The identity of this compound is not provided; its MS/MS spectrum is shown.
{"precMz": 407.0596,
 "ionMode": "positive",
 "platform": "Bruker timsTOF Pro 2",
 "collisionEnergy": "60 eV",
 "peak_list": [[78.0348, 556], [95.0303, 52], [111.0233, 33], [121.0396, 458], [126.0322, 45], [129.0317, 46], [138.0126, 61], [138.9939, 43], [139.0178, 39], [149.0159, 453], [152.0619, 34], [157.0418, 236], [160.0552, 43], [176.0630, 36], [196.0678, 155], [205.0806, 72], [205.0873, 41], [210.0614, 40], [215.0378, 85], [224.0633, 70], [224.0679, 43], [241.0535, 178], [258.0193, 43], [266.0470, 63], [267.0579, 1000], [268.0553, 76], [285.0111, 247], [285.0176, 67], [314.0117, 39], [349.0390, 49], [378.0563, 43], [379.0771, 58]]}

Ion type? [M+H]+
Which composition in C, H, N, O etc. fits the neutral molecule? C22H12ClFN2O3
Which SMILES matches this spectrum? O=C1c2oc3ccc(F)cc3c(=O)c2C(c2ccc(Cl)cc2)N1c1ccccn1
